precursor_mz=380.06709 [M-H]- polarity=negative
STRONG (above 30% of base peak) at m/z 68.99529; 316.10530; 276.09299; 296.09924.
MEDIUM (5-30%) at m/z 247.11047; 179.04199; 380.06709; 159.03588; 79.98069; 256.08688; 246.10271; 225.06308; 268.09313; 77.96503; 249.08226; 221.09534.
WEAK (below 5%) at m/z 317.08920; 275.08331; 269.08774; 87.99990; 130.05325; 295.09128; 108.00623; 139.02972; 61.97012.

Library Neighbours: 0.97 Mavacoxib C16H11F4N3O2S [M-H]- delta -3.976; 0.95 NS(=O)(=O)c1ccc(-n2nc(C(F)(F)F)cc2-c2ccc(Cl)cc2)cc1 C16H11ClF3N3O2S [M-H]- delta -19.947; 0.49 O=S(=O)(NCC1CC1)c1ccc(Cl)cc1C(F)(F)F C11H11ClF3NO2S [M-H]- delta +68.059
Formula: C17H14F3N3O2S
Fragments: 225.06308 C11H8F3N2-; 79.98069 H2NO2S-; 68.99529 CF3-
Class: Organoheterocyclic compounds > Azoles > Pyrazoles
Groups: sulfonamide, benzene ring, pyrazole, trifluoromethyl
Name: celecoxib
Smiles: O=S(N)(=O)c1ccc(-n2nc(C(F)(F)F)cc2-c2ccc(C)cc2)cc1
Instrument: Orbitrap ID-X
Collision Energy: NCE 45%
